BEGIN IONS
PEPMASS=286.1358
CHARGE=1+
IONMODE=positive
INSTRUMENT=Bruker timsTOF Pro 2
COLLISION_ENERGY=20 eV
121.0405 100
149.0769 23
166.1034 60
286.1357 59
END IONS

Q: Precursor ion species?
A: [M+H]+
Q: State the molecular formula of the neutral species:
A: C16H16FN3O
Q: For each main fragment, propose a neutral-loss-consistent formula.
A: 166.1034 C10H13FN+; 149.0769 C10H10F+; 121.0405 C6H5N2O+
Q: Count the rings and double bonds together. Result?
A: 10
Q: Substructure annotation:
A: urea; benzene ring; pyridine; pyrrolidine; aryl fluoride
Q: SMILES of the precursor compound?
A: O=C(Nc1cccnc1)N1CCCC1c1ccc(F)cc1
